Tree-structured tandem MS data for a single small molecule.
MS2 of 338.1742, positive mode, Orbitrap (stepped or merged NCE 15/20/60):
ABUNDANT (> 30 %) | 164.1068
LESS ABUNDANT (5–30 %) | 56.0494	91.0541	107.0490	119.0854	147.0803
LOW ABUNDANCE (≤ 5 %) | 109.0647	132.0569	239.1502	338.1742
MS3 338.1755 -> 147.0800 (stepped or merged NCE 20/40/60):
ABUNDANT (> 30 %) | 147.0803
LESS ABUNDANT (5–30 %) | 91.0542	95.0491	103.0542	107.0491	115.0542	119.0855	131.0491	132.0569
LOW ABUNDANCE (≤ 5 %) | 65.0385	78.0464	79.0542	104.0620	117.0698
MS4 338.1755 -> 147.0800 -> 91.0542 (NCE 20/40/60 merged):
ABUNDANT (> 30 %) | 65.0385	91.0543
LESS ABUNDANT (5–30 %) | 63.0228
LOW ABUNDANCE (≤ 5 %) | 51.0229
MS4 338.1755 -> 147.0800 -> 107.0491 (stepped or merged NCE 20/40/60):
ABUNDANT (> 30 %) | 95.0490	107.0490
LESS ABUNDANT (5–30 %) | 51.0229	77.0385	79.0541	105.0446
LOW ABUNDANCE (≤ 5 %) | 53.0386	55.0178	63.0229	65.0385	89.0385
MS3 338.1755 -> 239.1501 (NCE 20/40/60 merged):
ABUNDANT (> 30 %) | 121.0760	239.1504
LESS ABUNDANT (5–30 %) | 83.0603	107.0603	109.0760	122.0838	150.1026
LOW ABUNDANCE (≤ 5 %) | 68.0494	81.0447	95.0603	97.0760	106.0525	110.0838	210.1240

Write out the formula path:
C21H24NO3+ -(C11H13NO2)-> C10H11O+ -(C3H4O)-> C7H7+
C21H24NO3+ -(C11H13NO2)-> C10H11O+ -(C3H4)-> C7H7O+
Name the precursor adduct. [M+H]+. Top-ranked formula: C21H23NO3. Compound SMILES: COc1cccc(C2(NC(=O)C3CCCc4c(O)cccc43)CC2)c1.
